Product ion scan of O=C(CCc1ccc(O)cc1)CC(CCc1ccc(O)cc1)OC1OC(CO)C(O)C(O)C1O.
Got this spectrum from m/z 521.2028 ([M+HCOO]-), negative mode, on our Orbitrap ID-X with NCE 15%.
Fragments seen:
S (>30%) | 295.132 [C19H19O3-]
M (5-30%) | 89.024 [C3H5O3-]	119.035 [C4H7O4-]	179.056 [C6H11O6-]
W (<5%) | 59.014 [C2H3O2-]	101.024 [C4H5O3-]	161.045 [C6H9O5-]	475.196 [C25H31O9-]
